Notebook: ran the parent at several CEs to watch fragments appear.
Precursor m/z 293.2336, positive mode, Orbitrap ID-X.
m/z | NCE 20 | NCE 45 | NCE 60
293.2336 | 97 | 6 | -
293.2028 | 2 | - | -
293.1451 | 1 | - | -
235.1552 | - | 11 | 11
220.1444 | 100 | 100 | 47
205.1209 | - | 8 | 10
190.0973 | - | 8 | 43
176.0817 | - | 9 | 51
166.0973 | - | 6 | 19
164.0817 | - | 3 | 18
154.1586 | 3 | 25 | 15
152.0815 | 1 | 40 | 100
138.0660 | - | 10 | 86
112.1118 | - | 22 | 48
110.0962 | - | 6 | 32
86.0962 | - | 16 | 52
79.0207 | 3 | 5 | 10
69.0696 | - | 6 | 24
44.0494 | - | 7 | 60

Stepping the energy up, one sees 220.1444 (C12H18N3O+) lose its lead to 152.0815 (C7H10N3O+).
adduct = [M+H]+
fragments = 235.1552 C12H19N4O+; 220.1444 C12H18N3O+; 205.1209 C11H15N3O+; 190.0973 C10H12N3O+; 176.0817 C9H10N3O+; 166.0973 C8H12N3O+; 164.0817 C8H10N3O+; 154.1586 C10H20N+
formula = C16H28N4O
smiles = COc1c(C)ncnc1N1CCC(CN(C)C(C)C)CC1
